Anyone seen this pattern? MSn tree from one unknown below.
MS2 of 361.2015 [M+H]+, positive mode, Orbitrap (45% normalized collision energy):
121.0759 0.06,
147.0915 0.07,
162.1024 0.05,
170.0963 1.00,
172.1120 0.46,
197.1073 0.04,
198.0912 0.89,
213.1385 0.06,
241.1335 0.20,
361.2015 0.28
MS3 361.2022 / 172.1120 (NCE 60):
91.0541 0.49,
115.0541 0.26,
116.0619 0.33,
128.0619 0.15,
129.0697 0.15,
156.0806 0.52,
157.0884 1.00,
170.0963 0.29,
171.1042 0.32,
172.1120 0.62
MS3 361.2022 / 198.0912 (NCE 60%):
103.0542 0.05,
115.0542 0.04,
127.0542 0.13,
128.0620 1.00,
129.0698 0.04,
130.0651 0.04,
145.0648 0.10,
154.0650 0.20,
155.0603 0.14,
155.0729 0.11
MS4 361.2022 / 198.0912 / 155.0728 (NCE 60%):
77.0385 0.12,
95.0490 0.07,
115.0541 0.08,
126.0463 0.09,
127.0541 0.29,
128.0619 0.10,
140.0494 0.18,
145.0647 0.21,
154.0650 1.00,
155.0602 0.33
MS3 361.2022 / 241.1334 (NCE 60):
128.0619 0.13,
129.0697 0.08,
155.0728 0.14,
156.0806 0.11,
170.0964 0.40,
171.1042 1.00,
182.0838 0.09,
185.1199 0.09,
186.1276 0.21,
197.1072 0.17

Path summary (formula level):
C22H25N4O+, minus C10H11N3O gives C12H14N+
C22H25N4O+, minus C9H13N3 gives C13H12NO+, minus C2H3O gives C11H9N+
C22H25N4O+, minus C7H8N2 gives C15H17N2O+
1. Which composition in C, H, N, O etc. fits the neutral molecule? C22H24N4O
2. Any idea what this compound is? 2,6,8-TRIMETHYL-4-[4-(PYRIDIN-2-YL)PIPERAZINE-1-CARBONYL]QUINOLINE
3. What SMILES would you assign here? c1c(C)cc2c(C(=O)N3CCN(c4ccccn4)CC3)cc(C)nc2c1C
